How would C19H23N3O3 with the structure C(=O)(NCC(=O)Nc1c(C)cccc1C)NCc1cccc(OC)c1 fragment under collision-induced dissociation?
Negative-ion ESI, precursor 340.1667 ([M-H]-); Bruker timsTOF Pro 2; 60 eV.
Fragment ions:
Major, 30-100%: 120.0823 [C8H10N-] 130.0665 [C9H8N-] 159.0933 [C10H11N2-]
Moderate, 5-30%: 143.0735 177.1034 [C10H13N2O-]
Collision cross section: 180.4
